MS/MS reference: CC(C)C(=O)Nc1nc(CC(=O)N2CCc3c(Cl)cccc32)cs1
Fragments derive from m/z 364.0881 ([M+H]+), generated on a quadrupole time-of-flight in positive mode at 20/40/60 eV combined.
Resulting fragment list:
113.0173,59 C4H5N2S+|141.0123,18 C5H5N2OS+|152.0265,2 C8H7ClN+|154.0422,22 C8H9ClN+|180.0216,23 C9H7ClNO+|183.0592,49 C8H11N2OS+|211.0550,19|294.0470,51 C13H13ClN3OS+|364.0886,100 C17H19ClN3O2S+
